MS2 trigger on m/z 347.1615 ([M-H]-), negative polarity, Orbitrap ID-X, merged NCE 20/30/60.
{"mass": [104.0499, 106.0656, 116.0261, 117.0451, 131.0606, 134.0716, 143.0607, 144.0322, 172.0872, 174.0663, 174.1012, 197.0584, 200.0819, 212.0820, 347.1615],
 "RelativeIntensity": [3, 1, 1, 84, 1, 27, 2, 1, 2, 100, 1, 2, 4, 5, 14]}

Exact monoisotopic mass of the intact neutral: 348.1699
Formula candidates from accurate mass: C17H30FO2PS (-0.1 ppm), C19H20N6O (-3.1 ppm), C16H29O6P (-4.0 ppm); 28 CHNOPSFCl formulas within 5 ppm
Candidate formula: C19H20N6O
Moieties: amide; benzene ring; pyrazole
Proposed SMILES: CN(C(=O)c1n[nH]c2ccccc12)C1CN(c2cc3c(nn2)CCC3)C1
